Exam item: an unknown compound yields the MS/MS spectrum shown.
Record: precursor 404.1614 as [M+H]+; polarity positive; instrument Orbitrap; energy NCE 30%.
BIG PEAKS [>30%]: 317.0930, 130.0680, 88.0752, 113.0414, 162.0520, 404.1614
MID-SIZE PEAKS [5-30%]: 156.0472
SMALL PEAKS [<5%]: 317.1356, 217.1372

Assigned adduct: [M+H]+. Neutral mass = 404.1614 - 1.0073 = 403.1541 Da.
Formula: C18H24F3N3O2S, 0.0 ppm, RDBE 7 (one of 61 candidates at 5 ppm).
Diagnostic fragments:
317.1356 C17H20FN3S+, loss of CH5F2O2
317.0930 C14H16F3N2OS+, loss of morpholine (C4H9NO)
162.0520 C7H7F3N+, loss of C11H18N2O2S
156.0472 C7H10NOS+, loss of C11H15F3N2O
130.0680 C6H12NS+, loss of C12H13F3N2O2
113.0414 C6H9S+, loss of C12H16F3N3O2
88.0752 C4H10NO+, loss of C14H15F3N2OS
In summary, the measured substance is O=C(NCC1(N2CCOCC2)CCSCC1)Nc1ccccc1C(F)(F)F, of composition C18H24F3N3O2S.
